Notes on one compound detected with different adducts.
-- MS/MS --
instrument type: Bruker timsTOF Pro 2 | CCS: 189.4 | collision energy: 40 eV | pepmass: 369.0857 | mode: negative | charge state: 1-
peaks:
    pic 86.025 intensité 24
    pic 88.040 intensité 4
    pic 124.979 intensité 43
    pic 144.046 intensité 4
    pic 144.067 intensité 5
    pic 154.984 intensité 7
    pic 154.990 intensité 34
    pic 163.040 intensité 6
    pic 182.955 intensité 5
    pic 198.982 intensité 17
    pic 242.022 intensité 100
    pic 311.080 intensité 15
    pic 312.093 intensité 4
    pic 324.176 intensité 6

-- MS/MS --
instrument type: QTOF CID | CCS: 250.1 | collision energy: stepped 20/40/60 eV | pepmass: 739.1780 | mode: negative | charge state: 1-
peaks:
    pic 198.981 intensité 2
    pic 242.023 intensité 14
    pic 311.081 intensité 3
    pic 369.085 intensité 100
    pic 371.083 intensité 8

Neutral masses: 370.0930 from 369.0857 as [M-H]-, 370.0926 from 739.1780 as [2M-H]-.
1. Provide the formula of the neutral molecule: C16H19ClN2O6
2. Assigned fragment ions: from the [M-H]- precursor, 311.080 C14H16ClN2O4-, 242.022 C10H9ClNO4-, 154.990 C7H4ClO2-, 124.979 C6H2ClO-, 86.025 C3H4NO2-
3. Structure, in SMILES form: CN(CC(=O)O)CC1CN(C(=O)c2cc(Cl)c3c(c2)OCO3)CCO1
